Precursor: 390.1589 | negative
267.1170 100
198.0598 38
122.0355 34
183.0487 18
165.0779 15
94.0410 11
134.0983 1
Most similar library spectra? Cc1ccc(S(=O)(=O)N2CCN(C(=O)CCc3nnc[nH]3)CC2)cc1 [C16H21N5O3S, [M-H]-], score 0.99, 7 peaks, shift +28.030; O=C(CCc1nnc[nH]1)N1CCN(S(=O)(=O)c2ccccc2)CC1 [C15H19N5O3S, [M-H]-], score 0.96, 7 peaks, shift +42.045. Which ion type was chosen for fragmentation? [M-H]-. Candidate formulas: C13H26ClN9OS (-2.0 ppm), C14H27F2NO9 (+2.0 ppm), C18H25N5O3S (-4.2 ppm), C14H28ClF2N3O5 (-6.1 ppm); 98 CHNOPSFCl formulas within 10 ppm. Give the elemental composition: C18H25N5O3S. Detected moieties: amide; sulfonamide; benzene ring; piperazine. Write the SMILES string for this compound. CC(C)c1ccc(S(=O)(=O)N2CCN(C(=O)CCc3nnc[nH]3)CC2)cc1. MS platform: Bruker timsTOF Pro 2. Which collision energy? 40 eV. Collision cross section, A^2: 198.4.
